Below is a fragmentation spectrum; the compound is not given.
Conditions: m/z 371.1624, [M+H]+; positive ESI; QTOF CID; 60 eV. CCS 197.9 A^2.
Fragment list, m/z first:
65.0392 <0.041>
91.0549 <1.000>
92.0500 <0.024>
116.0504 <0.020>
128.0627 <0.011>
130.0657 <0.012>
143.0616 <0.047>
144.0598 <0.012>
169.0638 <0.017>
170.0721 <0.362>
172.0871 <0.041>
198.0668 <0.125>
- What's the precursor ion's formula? C21H19N6O+
- Can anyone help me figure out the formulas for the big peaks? 198.0668 C11H8N3O+; 172.0871 C10H10N3+; 170.0721 C10H8N3+; 91.0549 C7H7+
- Candidate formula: C21H18N6O
- Proposed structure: O=C(Nc1ccn(Cc2ccccc2)n1)c1ccc(Nc2ncccn2)cc1
